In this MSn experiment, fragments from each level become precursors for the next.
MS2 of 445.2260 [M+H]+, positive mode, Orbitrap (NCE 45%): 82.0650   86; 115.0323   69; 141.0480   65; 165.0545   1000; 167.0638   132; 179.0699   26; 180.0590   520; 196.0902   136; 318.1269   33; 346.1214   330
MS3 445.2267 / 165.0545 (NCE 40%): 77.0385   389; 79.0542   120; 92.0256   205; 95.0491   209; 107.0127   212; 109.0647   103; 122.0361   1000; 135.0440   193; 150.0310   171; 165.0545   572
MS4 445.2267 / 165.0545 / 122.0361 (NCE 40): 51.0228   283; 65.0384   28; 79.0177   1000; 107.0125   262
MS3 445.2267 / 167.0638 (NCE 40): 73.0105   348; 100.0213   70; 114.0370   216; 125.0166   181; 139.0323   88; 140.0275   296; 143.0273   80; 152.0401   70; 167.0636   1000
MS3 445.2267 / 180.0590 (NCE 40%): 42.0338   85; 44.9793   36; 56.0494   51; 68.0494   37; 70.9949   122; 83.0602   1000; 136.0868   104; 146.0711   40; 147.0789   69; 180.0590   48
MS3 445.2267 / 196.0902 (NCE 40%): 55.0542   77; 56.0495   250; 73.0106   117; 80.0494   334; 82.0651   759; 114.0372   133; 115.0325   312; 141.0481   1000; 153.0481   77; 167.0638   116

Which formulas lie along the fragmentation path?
C23H33N4O3S+, minus C14H24N4S gives C9H9O3+, minus C2H3O gives C7H6O2+
C23H33N4O3S+, minus C15H22N2O3 gives C8H11N2S+
C23H33N4O3S+, minus C15H23NO3 gives C8H10N3S+
C23H33N4O3S+, minus C14H19NO3 gives C9H14N3S+
FORMULA: C23H32N4O3S
SMILES: COc1ccc(C(=O)N2CCN(c3nc(CN4CCC(C)CC4)cs3)CC2)c(OC)c1
NAME: 1-(2,4-DIMETHOXYBENZOYL)-4-{4-[(4-METHYLPIPERIDIN-1-YL)METHYL]-1,3-THIAZOL-2-YL}PIPERAZINE
